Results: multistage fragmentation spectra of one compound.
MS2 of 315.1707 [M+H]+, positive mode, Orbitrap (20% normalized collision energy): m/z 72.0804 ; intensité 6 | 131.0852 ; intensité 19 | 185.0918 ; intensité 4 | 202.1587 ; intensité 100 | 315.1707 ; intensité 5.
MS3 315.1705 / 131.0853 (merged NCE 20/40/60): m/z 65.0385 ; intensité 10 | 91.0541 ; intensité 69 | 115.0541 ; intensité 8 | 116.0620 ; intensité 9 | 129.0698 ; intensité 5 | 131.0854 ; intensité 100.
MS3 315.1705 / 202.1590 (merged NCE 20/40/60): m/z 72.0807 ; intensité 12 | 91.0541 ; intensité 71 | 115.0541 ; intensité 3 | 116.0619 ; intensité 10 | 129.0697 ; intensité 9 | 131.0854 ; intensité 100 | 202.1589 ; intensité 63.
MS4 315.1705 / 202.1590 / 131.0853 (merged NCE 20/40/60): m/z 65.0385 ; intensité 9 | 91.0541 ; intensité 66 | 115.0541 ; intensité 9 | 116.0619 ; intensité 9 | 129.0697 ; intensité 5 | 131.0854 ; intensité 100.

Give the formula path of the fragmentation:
C18H23N2O3+, minus C8H12N2O3 gives C10H11+
C18H23N2O3+, minus C4H3NO3 gives C14H20N+, minus C4H9N gives C10H11+
Give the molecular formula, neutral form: C18H22N2O3
Give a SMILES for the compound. CCCN(Cc1nc(C(=O)O)co1)C1CCc2ccccc2C1
